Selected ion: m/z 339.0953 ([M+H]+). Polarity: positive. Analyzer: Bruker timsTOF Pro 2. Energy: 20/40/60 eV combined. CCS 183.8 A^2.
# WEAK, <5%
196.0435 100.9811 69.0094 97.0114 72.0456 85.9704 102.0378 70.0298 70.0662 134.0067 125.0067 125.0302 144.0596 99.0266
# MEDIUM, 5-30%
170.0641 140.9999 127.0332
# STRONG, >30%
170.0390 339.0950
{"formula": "C14H18N4O2S2", "fragments": "196.0435 C9H10NO2S+, 170.0641 C8H12NOS+, 170.0390 C6H8N3OS+, 127.0332 C5H7N2S+", "smiles": "CCCc1nnc(NC(=O)N2CCOC(c3ccsc3)C2)s1"}
